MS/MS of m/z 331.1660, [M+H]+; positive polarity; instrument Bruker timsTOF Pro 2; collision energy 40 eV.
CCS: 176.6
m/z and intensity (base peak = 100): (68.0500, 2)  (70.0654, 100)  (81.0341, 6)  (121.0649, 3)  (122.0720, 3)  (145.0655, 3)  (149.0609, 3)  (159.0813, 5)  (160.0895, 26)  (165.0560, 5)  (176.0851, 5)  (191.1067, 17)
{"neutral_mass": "330.1580", "precursor_ion": "C18H23N2O4+", "fragments": "191.1067 C12H15O2+; 176.0851 C11H12O2+; 160.0895 C11H12O+; 159.0813 C11H11O+; 122.0720 C8H10O+; 121.0649 C8H9O+; 81.0341 C5H5O+; 70.0654 C4H8N+", "diagnostic_ions": "70.0654 = pyrrolinium (proline/pyrrolidine immonium)", "formula": "C18H22N2O4", "rdbe": "9", "groups": "methoxy; urea; benzene ring; pyrrolidine; furan", "smiles": "COc1ccc(C2CCCN2C(=O)NCc2ccoc2)cc1OC"}
